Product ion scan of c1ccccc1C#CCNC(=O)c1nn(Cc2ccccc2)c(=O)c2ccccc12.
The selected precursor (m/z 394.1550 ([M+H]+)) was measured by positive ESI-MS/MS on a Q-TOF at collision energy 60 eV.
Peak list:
65.039 3
90.034 7
91.054 100 C7H7+
102.034 3
115.055 19 C9H7+
117.045 6 C7H5N2+
130.029 11 C8H4NO+
145.040 16 C8H5N2O+
173.035 2 C9H5N2O2+
178.078 3
CCS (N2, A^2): 205.8
